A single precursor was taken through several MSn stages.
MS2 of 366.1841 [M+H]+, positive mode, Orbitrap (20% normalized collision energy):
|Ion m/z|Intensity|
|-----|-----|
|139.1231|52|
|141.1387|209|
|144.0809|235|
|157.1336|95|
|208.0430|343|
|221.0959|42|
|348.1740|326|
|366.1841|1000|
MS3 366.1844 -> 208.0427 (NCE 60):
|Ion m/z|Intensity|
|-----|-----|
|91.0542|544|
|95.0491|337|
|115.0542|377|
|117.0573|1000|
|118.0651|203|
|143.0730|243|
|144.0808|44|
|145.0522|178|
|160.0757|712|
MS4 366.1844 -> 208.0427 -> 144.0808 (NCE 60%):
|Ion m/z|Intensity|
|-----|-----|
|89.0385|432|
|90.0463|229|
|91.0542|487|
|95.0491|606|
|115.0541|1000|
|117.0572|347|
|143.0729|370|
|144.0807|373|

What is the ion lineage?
C18H28N3O3S+ -(C8H18N2O)-> C10H10NO2S+ -(O2S)-> C10H10N+
{"formula": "C18H27N3O3S", "smiles": "Cc1c(S(=O)(=O)N2CCN(CC(C)(C)O)CC2)c2ccccc2n1C"}
